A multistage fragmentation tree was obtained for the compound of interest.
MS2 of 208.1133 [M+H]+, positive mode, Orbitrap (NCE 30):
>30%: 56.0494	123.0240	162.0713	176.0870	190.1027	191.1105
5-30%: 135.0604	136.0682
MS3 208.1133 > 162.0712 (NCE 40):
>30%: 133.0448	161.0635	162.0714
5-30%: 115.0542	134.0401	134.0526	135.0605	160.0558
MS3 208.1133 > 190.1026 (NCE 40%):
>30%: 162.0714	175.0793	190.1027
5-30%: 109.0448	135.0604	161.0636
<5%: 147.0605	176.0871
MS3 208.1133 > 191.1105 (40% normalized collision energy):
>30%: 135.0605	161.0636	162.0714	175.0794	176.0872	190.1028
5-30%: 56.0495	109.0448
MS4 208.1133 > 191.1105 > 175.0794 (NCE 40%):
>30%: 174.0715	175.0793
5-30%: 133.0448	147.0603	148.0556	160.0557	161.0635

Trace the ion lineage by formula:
C12H15FNO+ -(C2H6O)-> C10H9FN+
C12H15FNO+ -(H2O)-> C12H13FN+
C12H15FNO+ -(HO)-> C12H14FN+ -(CH4)-> C11H10FN+
Candidate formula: C12H14FNO. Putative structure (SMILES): CC(=Cc1ccc(F)cc1)C(CC)=NO.
